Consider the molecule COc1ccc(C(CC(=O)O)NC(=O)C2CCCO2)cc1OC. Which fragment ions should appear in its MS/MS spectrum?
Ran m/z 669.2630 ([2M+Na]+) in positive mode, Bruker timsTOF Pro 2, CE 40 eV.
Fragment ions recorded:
- Strong (30-100%): 346.1251 [C16H21NNaO6+]
- Medium (5-30%): 138.0519 [C5H9NNaO2+]
- Weak (0-5%): 146.0592 [C9H8NO+]
CCS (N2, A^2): 263.4
